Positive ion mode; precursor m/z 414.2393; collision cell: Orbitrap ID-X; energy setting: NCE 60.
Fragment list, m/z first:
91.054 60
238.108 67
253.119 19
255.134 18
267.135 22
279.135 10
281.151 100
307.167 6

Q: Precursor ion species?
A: [M+H]+
Q: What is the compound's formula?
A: C24H27N7
Q: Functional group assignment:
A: tertiary amine; aniline nitrogen; benzene ring; piperazine; pyrazole; pyrimidine
Q: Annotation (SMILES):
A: Cc1ccc(Nc2nc(N3CCN(Cc4ccccc4)CC3)nc3c2cnn3C)cc1
